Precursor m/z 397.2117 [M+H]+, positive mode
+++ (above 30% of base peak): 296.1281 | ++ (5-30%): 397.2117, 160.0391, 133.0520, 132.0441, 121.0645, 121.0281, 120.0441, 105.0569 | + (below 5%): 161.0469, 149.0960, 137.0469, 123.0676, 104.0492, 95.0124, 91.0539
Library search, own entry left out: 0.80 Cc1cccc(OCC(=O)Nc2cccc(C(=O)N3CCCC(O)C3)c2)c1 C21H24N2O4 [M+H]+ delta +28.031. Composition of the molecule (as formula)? C23H28N2O4. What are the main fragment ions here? 296.1281 C18H18NO3+; 160.0391 C9H6NO2+; 132.0441 C8H6NO+; 120.0441 C7H6NO+; 105.0569 C7H7N+. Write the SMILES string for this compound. CC(C)c1ccccc1OCC(=O)Nc1ccc(C(=O)NCC2CCCO2)cc1. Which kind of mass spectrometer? Orbitrap ID-X. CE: merged NCE 20/30/60.
